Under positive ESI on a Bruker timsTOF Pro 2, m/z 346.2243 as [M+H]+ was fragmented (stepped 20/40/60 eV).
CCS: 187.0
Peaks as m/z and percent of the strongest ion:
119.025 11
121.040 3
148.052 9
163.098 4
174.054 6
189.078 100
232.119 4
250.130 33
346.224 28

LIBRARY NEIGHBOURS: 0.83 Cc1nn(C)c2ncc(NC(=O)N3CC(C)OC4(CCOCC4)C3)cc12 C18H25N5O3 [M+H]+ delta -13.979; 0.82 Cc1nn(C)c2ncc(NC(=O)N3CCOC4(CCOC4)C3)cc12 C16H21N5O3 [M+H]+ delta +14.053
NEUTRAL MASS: 345.2165
CANDIDATE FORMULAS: C13H30F3N5S (-1.1 ppm), C9H29FN9O2P (+1.3 ppm), C18H27N5O2 (+1.6 ppm), C15H31ClF3N3 (+3.4 ppm); 19 CHNOPSFCl formulas within 10 ppm
FORMULA: C18H27N5O2
FRAGMENTS: 250.130 C11H16N5O2+; 189.078 C9H9N4O+; 163.098 C8H11N4+
SMILES: Cc1nn(C)c2ncc(NC(=O)NCCOC3CCCCC3C)cc12
